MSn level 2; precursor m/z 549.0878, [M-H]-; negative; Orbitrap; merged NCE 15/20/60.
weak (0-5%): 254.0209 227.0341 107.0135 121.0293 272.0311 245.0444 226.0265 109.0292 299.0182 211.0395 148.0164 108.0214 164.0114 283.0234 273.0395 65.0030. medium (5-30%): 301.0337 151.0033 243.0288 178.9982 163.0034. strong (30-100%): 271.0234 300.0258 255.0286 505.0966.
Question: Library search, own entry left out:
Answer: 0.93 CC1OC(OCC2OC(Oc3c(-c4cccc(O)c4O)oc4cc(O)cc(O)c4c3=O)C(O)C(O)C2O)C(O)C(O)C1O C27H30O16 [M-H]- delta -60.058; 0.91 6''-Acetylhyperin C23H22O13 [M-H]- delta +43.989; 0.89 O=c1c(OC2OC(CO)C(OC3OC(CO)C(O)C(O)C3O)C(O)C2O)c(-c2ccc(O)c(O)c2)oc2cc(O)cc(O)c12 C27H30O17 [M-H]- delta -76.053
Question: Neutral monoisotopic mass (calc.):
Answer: 550.0959
Question: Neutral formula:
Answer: C24H22O15
Question: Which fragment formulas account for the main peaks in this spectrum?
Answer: 505.0966 C23H21O13-, 301.0337 C15H9O7-, 300.0258 C15H8O7-, 271.0234 C14H7O6-, 255.0286 C14H7O5-, 254.0209 C14H6O5-, 163.0034 C8H3O4-, 151.0033 C7H3O4-
Question: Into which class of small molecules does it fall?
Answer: Flavonoid glycosides
Question: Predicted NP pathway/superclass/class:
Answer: Shikimates and Phenylpropanoids / Flavonoids
Question: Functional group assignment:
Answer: carboxylic acid; ester; phenol; alcohol; glycoside; benzene ring
Question: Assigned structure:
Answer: c1(OC2OC(COC(=O)CC(=O)O)C(O)C(O)C2O)c(-c2ccc(O)c(O)c2)oc2cc(O)cc(O)c2c1=O
Question: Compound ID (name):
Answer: Quercetin 3-O-malonylglucoside
Question: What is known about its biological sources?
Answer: Morus alba
